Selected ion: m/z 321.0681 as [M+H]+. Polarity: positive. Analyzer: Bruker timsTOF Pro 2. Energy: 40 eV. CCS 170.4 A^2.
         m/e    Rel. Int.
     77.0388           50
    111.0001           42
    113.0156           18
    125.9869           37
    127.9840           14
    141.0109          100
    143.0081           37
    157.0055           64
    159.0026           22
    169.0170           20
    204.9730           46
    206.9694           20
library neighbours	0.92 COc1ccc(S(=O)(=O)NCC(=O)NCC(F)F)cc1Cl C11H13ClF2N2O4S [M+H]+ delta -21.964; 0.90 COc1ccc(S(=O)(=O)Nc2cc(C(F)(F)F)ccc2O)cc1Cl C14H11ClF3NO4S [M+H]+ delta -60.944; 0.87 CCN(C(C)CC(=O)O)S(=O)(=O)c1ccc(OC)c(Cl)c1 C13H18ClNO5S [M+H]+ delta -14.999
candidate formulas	C9H11F2N6O3P (+3.1 ppm), C12H17ClN2O4S (+3.3 ppm), C11H17N2O5PS (+3.9 ppm), C11H16ClF3O5 (-9.4 ppm); 94 CHNOPSFCl formulas within 10 ppm
formula	C12H17ClN2O4S
diagnostic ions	77.0388 = phenyl
smiles	C(C(=O)NC)N(CC)S(=O)(=O)c1ccc(OC)c(Cl)c1
name	2-(N-ethyl-3-chloro-4-methoxybenzenesulfonamido)-N-methylacetamide
